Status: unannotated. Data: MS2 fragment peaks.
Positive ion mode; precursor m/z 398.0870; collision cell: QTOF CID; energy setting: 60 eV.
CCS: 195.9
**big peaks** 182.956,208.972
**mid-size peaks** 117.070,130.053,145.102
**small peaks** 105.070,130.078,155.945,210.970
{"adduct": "[M+H]+", "formula": "C20H20BrN3O", "smiles": "O=C(Cc1ccc2c(c1)CCCC2)NCc1cn2cc(Br)ccc2n1", "name": "N-({6-bromoimidazo[1,2-a]pyridin-2-yl}methyl)-2-(5,6,7,8-tetrahydronaphthalen-2-yl)acetamide"}
